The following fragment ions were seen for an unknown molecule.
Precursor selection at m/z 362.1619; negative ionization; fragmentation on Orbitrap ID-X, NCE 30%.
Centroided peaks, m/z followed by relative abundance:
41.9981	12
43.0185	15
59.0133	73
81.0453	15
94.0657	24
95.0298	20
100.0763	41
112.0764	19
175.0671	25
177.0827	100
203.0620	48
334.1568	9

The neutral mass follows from [M-H]- as 362.1619 + 1.0073 = 363.1692 Da.
Within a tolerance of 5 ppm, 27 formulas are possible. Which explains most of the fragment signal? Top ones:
C12H25N7O4S +0.8 ppm, 87%
C17H27F2NO3S +3.3 ppm, 88%
C17H22FN5O3 -4.1 ppm, 100%
Result: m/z 81.0453 explained (C4H5N2-, C17H22FN5O3); not explained (C17H27F2NO3S).
Assigned: C17H22FN5O3; ppm error -4.1; rings + double bonds 9.
Sub-formulas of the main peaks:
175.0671 C10H8FN2-, loss of C7H13N3O3
112.0764 C6H10NO-, loss of C11H11FN4O2
100.0763 C5H10NO-, loss of C12H11FN4O2
95.0298 C6H4F-, loss of C11H17N5O3
94.0657 C6H8N-, loss of C11H13FN4O3
81.0453 C4H5N2-, loss of C13H16FN3O3
59.0133 C2H3O2-, loss of C15H18FN5O
43.0185 C2H3O-, loss of C15H18FN5O2
41.9981 CNO-, loss of C16H21FN4O2; cyanate
Spectrum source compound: Cc1c(NC(=O)N2CC(C)OC(CO)C2)nnn1Cc1cccc(F)c1, C17H22FN5O3.
